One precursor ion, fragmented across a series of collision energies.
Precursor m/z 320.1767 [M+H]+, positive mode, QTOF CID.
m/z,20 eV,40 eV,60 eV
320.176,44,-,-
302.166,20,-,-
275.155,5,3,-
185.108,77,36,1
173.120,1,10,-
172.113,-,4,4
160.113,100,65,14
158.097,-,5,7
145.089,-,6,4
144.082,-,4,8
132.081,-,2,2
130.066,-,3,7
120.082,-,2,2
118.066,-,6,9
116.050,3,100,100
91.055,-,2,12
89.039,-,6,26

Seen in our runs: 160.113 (C11H14N+) tops the low-energy scan, 116.050 (C8H6N+) tops the high-energy scan.
Which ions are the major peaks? 302.166 C20H20N3+, 185.108 C12H13N2+, 160.113 C11H14N+, 116.050 C8H6N+, 91.055 C7H7+, 89.039 C7H5+. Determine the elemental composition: C20H21N3O. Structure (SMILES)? Cc1ccc(N2CCCC(NCc3cccc(C#N)c3)C2=O)cc1.
